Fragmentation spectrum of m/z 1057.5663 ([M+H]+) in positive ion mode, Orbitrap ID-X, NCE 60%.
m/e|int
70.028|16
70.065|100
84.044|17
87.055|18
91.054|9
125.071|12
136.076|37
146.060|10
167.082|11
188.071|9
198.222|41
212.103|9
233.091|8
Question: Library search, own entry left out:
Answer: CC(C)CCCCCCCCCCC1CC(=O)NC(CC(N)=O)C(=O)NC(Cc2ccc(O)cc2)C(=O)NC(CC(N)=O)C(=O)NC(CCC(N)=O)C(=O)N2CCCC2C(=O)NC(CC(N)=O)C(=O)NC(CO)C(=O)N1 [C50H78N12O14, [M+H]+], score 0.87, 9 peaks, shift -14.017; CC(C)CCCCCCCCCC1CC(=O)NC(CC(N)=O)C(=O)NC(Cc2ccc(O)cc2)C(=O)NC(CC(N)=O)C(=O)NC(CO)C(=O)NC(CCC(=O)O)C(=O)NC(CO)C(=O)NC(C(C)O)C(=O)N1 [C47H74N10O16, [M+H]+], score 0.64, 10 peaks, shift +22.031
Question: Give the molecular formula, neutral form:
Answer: C49H76N12O14
Question: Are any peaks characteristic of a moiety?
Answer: 136.076 = tyrosine immonium; 91.054 = benzyl/tropylium; 70.065 = pyrrolinium (proline/pyrrolidine immonium)
Question: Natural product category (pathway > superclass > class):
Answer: Amino acids and Peptides > Oligopeptides
Question: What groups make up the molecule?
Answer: amide; lactam; phenol; alcohol; benzene ring; pyrrolidine; long alkyl chain
Question: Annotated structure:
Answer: C1CCC2C(=O)NC(CC(N)=O)C(=O)NC(CO)C(=O)NC(CCCCCCCCCC(C)C)CC(=O)NC(CC(N)=O)C(=O)NC(Cc3ccc(O)cc3)C(=O)NC(CC(N)=O)C(=O)NC(CCC(N)=O)C(=O)N12
Question: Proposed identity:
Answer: Iturin A4
Question: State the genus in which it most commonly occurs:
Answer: Bacillus
